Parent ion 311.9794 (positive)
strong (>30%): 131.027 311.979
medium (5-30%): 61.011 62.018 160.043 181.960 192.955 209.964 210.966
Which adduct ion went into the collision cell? [M+H]+
Based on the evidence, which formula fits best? C11H10BrN3OS
Report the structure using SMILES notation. CC1SC(NN=Cc2cccc(Br)c2)=NC1=O
MS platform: Orbitrap ID-X
Which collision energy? merged NCE 20/30
